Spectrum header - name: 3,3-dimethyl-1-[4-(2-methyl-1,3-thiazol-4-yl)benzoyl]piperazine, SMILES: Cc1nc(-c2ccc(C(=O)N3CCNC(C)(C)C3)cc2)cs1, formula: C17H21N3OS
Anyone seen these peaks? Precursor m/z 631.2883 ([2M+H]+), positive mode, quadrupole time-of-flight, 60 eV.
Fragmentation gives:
202.0327 999
245.0746 292
299.1221 93
316.1483 58
174.0375 44
